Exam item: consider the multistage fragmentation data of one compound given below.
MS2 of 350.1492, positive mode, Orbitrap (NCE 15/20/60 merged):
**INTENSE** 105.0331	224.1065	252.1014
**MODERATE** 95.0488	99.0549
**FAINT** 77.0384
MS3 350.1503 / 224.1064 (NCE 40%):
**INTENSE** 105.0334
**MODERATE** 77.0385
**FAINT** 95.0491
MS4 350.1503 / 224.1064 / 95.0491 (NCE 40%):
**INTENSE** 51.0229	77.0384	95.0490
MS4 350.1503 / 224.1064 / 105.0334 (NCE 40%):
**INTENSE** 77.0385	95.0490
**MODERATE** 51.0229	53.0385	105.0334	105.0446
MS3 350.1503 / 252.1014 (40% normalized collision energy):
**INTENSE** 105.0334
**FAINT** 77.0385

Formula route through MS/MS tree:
C20H20N3O3+, minus C5H6N2O2 gives C15H14NO+, minus C8H9N gives C7H5O+
C20H20N3O3+, minus C4H6N2O gives C16H14NO2+
{"adduct": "[M+H]+", "formula": "C20H19N3O3", "smiles": "Cc1cc(NC(=O)C(Cc2ccccc2)NC(=O)c2ccccc2)no1"}
